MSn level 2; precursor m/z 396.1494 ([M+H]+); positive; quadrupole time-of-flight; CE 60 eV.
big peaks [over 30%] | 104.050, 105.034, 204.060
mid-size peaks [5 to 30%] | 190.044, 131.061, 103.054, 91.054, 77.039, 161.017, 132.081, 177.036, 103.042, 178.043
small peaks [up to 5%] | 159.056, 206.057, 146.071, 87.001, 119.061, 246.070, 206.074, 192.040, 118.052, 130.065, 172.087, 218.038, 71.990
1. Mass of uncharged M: 395.1416
2. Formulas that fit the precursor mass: C20H21N5O2S (+1.3 ppm), C18H28Cl2FNO3 (-2.3 ppm), C10H24F3N7O2S2 (+9.2 ppm); 128 CHNOPSFCl formulas within 10 ppm
3. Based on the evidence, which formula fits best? C20H21N5O2S
4. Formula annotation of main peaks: 204.060 C10H10N3S+; 190.044 C9H8N3S+; 131.061 C8H7N2+; 104.050 C7H6N+; 91.054 C7H7+
5. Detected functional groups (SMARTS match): amide, imide, urea, thioether, benzene ring
6. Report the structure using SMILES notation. CCn1c(SCC(=O)NC(=O)NCc2ccccc2)nnc1-c1ccccc1
7. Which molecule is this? 1-benzyl-3-{2-[(4-ethyl-5-phenyl-4H-1,2,4-triazol-3-yl)sulfanyl]acetyl}urea
